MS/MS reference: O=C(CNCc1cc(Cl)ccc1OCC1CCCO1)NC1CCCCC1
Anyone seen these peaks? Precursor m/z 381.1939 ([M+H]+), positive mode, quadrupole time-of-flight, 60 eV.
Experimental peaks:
155.027 = 30 C8H8ClO+
153.048 = 27 C9H10Cl+
146.074 = 100
145.066 = 27 C10H9O+
131.050 = 41 C9H7O+
125.016 = 67 C7H6Cl+
117.071 = 50
115.055 = 48
CCS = 198.9
